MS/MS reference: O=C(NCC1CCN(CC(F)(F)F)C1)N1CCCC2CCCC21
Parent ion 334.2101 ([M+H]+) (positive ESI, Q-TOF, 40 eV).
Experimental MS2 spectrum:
67.0550 ... 2 | 79.0551 ... 2 | 81.0707 ... 4 | 86.0607 ... 2 | 96.0816 ... 2 |
107.0862 ... 4 | 109.1019 ... 29 | 124.1128 ... 10 | 126.1285 ... 22 | 134.0974 ... 8 |
152.1077 ... 100 | 164.0690 ... 39 | 166.0847 ... 16 | 209.0906 ... 54
